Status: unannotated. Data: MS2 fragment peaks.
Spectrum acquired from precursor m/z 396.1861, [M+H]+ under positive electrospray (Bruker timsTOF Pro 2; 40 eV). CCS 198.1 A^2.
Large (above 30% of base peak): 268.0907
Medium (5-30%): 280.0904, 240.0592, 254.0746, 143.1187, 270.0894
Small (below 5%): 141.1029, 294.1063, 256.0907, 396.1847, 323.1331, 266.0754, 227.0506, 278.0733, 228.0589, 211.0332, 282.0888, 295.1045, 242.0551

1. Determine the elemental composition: C21H25N5OS
2. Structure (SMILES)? CCNC(=O)CN1CCCN(c2ncnc3sc(-c4ccccc4)cc23)CC1
